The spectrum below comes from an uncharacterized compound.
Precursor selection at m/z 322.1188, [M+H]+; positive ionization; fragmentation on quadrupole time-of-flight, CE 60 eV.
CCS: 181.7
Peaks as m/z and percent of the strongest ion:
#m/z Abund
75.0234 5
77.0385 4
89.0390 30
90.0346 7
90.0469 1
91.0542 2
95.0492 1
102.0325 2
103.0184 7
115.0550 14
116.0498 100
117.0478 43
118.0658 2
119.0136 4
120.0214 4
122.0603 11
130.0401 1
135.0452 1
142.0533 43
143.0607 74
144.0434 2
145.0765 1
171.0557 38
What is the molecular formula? C18H15N3O3
Compound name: methyl 4-[4-(1H-pyrazol-1-yl)benzamido]benzoate
Annotation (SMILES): COC(=O)c1ccc(NC(=O)c2ccc(-n3cccn3)cc2)cc1
